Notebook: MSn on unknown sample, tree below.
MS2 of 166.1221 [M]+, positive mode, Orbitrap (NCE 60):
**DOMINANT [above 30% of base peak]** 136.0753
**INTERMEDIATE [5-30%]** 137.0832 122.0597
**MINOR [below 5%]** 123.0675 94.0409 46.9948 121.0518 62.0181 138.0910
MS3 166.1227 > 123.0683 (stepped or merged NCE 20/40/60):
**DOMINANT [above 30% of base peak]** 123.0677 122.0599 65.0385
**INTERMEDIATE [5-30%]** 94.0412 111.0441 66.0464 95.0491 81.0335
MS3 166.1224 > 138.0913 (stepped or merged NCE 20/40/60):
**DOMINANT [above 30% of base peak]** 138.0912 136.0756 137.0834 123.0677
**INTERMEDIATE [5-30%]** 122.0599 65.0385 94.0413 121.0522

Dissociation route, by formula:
C10H16NO+ -(C3H7)-> C7H9NO+
C10H16NO+ -(C2H4)-> C8H12NO+
formula	C10H16NO+
name	edrophonium
smiles	CC[N+](C)(C)c1cccc(O)c1
